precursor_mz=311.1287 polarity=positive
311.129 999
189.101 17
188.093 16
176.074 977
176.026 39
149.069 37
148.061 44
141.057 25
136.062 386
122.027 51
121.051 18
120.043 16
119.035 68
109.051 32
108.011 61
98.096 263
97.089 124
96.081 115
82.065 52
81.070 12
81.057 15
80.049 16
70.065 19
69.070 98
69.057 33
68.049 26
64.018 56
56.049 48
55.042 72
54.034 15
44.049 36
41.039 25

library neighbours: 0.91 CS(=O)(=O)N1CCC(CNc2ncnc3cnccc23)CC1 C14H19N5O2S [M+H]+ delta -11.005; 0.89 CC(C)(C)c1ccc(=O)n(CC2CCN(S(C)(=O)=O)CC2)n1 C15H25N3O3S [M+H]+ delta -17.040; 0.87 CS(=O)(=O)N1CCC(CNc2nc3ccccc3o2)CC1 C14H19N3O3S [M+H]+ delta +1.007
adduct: [M+H]+
formula: C12H18N6O2S
precursor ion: C12H19N6O2S+
groups: sulfonamide, piperidine, pyrazole, pyrimidine
smiles: n1cnc2[nH]ncc2c1NCC1CCN(S(C)(=O)=O)CC1
instrument: Orbitrap ID-X, MSn scans merged into one pseudo-MS2
collision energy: merged NCE 20/40/45/60
